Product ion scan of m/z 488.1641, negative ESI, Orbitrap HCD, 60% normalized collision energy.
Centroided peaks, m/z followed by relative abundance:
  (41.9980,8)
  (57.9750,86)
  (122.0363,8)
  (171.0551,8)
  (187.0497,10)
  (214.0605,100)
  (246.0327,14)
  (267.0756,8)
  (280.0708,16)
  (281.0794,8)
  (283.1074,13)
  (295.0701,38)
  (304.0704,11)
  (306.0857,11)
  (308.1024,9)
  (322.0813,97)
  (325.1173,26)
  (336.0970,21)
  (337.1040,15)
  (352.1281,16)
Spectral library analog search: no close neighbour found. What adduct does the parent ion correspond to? [M-H]-. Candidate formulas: C22H27F4N3O3S (+0.9 ppm), C27H27N3O4S (-1.7 ppm), C23H37ClNO2PS2 (+4.5 ppm); 154 CHNOPSFCl formulas within 5 ppm. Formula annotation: C27H27N3O4S. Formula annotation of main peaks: 336.0970 C18H14N3O4-; 322.0813 C17H12N3O4-; 295.0701 C16H11N2O4-; 280.0708 C15H10N3O3-; 214.0605 C11H8N3O2-. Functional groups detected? ketone; methoxy; thioether; benzene ring; pyrimidine. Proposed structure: COc1ccc(C2C3=C(CCCC3=O)Nc3[nH]c(SCc4ccc(C)cc4)nc(=O)c32)cc1OC.
